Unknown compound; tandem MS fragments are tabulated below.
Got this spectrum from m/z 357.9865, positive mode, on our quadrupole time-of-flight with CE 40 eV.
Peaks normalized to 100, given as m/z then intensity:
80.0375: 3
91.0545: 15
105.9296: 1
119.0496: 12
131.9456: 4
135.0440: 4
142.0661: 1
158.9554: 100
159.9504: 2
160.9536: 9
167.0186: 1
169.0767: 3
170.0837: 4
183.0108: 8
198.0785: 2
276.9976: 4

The [M+H]+ assignment implies a neutral mass of 357.9865 - 1.0073 = 356.9792 Da.
The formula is C12H12BrN3O3S (+2.7 ppm, RDBE 8).
So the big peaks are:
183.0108 C8H7O3S+, loss of C4H6BrN3
158.9554 C4H4BrN2+, loss of C8H9NO3S
119.0496 C8H7O+, loss of C4H6BrN3O2S
91.0545 C7H7+, loss of C5H6BrN3O3S; benzyl/tropylium
80.0375 C4H4N2+, loss of C8H9BrNO3S
Proposed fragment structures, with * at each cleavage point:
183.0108 *S(=O)(=O)c1cccc2c1OCC2
158.9554 *Cc1[nH]ncc1Br
119.0496 *c1cccc2c1OCC2
80.0375 *Cc1[nH]ncc1*
These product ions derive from O=S(=O)(NCc1[nH]ncc1Br)c1cccc2c1OCC2, molecular formula C12H12BrN3O3S.
